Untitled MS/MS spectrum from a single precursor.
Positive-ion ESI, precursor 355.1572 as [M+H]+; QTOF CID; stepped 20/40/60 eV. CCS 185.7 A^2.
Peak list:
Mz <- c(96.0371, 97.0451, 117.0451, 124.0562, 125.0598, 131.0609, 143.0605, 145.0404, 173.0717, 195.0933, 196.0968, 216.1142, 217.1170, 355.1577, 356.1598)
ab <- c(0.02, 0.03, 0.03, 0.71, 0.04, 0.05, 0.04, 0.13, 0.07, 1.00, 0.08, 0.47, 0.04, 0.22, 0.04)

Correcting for [M+H]+, the parent compound comes out at 355.1572 - 1.0073 = 354.1499 Da.
formula_candidates=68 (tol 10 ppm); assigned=C19H19FN4O2; error=+2.0 ppm; rdbe=12
With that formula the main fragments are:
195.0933 C10H12FN2O+, loss of C9H8N2O
143.0605 C9H7N2+, loss of C10H13FN2O2
131.0609 C8H7N2+, loss of C11H13FN2O2
124.0562 C7H7FN+, loss of C12H13N3O2
117.0451 C7H5N2+, loss of C12H15FN2O2
97.0451 C6H6F+, loss of C13H14N4O2
Explained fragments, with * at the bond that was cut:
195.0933 *CN(C)CC(=O)Nc1cccc(F)c1
117.0451 *Nc1ccccc1C#N
97.0451 *c1cccc(F)c1
Identified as N-(2-cyanophenyl)-3-({[(3-fluorophenyl)carbamoyl]methyl}(methyl)amino)propanamide (C19H19FN4O2); SMILES: CN(CCC(=O)Nc1ccccc1C#N)CC(=O)Nc1cccc(F)c1
